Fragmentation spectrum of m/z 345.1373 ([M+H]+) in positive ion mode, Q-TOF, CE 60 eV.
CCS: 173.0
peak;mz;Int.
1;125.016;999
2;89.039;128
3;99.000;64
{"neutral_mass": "344.1292", "formula": "C19H21ClN2O2", "diagnostic_ions": "125.016 = chlorobenzyl", "name": "1-(1-{2-[(2-chlorophenyl)methoxy]benzoyl}pyrrolidin-3-yl)methanamine", "smiles": "c1(Cl)ccccc1COc1ccccc1C(=O)N1CCC(CN)C1"}
